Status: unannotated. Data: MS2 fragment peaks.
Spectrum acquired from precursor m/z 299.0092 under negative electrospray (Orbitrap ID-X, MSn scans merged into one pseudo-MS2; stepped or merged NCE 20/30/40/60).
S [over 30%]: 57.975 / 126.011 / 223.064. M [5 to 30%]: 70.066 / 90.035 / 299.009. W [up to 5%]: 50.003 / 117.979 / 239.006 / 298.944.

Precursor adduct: [M-H]-. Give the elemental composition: C12H13ClN2OS2. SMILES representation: O=C(CCSC1=NCCS1)Nc1ccccc1Cl.
